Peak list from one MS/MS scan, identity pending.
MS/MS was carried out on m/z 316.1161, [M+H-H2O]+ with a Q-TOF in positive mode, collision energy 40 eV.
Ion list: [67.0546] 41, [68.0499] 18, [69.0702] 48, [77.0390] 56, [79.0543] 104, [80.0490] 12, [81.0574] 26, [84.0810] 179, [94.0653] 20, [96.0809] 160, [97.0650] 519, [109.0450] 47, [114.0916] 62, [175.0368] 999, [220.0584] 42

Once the [M+H-H2O]+ adduct is accounted for, M = 316.1161 + 17.0033 = 333.1194 Da.
Elemental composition C15H18F3NO4 (+1.8 ppm, RDBE 6), picked from 63 formulas within 10 ppm.
Key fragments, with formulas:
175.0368 C8H6F3O+, loss of C7H11NO2
97.0650 C6H9O+, loss of C9H8F3NO2
96.0809 C6H10N+, loss of C9H7F3O3
84.0810 C5H10N+, loss of C10H7F3O3
79.0543 C6H7+, loss of C9H10F3NO3
Q: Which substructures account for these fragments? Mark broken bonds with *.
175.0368 *Cc1ccc(OC(F)(F)F)cc1
97.0650 *CC1(*)CCOCC1
79.0543 *c1ccc(*)cc1
Taken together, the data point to N-[(4-hydroxyoxan-4-yl)methyl]-2-[4-(trifluoromethoxy)phenyl]acetamide (C15H18F3NO4; O=C(Cc1ccc(OC(F)(F)F)cc1)NCC1(O)CCOCC1).
